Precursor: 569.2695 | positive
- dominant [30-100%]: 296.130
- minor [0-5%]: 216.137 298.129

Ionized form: [2M+Na]+. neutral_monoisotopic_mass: 273.1399. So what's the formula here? C13H23NO3S. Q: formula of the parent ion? C26H46N2NaO6S2+. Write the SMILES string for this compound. CC1CC2CCCCC2N1C(=O)CCS(C)(=O)=O. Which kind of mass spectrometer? Bruker timsTOF Pro 2. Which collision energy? 60 eV. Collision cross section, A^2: 235.3.
